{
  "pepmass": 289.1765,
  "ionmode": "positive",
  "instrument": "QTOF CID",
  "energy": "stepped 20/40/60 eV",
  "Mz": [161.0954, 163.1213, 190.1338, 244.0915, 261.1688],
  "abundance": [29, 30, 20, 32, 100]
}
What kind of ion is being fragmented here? [M+H]+. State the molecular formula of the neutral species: C14H20N6O. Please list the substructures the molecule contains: alcohol, aniline nitrogen, pyrimidine. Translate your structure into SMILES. CCc1cc(N2CC(n3cc(CO)nn3)C2)nc(CC)n1.
